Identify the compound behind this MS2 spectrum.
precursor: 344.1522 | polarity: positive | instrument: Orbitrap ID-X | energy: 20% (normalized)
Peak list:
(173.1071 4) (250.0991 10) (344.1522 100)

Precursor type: [M+H]+. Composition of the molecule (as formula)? C19H22ClN3O. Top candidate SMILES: COc1cccc(CN2CCC3CN(c4ccccn4)CC32)c1Cl. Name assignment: 2-{1-[(2-chloro-3-methoxyphenyl)methyl]-octahydropyrrolo[2,3-c]pyrrol-5-yl}pyridine.
